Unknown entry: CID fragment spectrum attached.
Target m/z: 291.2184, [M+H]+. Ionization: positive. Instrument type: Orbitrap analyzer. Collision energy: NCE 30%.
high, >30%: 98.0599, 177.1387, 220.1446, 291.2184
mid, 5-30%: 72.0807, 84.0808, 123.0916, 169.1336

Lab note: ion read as [M+H]+, so M = 291.2184 - 1.0073 = 290.2111 Da.
My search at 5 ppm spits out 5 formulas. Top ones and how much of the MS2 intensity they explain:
C16H26N4O +1.6 ppm, 100%
C13H27FN4O2 -2.3 ppm, 29%
C14H31N2O2P -4.1 ppm, 29%
C15H31ClN2O -4.7 ppm, 8%
The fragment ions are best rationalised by C16H26N4O (delta +1.6 ppm, RDBE 6).
With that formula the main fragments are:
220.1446 C12H18N3O+, loss of pyrrolidine (C4H9N)
177.1387 C11H17N2+, loss of C5H10N2O
169.1336 C9H17N2O+, loss of C7H10N2
123.0916 C7H11N2+, loss of C9H16N2O
98.0599 C5H8NO+, loss of C11H19N3
84.0808 C5H10N+, loss of C11H17N3O
72.0807 C4H10N+, loss of C12H17N3O
Structural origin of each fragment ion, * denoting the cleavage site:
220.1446 *C(=O)NCC(C)(C)c1ccc(N(C)C)nc1
177.1387 *CC(C)(C)c1ccc(N(C)C)nc1
169.1336 *C(C)(C)CNC(=O)N1CCCC1
123.0916 *c1ccc(N(C)C)nc1
The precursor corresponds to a C16H26N4O species with structure O=C(NCC(C)(C)c1ccc(N(C)C)nc1)N1CCCC1.
